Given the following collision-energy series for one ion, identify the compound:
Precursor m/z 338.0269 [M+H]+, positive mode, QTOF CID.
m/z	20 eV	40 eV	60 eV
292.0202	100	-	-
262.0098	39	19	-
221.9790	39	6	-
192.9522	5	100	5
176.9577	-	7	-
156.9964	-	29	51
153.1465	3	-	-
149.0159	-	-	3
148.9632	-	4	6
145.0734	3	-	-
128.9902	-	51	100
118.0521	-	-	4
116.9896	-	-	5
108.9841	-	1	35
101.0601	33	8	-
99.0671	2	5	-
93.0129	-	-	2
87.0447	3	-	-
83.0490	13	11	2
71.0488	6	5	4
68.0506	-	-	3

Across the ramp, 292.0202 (C11H12ClFNO3S+) is the base peak at the low end and 128.9902 (C6H3ClF+) at the high end.
{"fragments": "292.0202 C11H12ClFNO3S+, 262.0098 C10H10ClFNO2S+, 221.9790 C7H6ClFNO2S+, 192.9522 C6H3ClFO2S+, 128.9902 C6H3ClF+, 108.9841 C6H2Cl+, 101.0601 C5H9O2+, 83.0490 C5H7O+", "formula": "C12H13ClFNO5S", "name": "2-(3-chloro-2-fluorobenzenesulfonamido)-2-(oxolan-3-yl)acetic acid", "smiles": "c1(Cl)cccc(S(=O)(=O)NC(C(=O)O)C2CCOC2)c1F"}
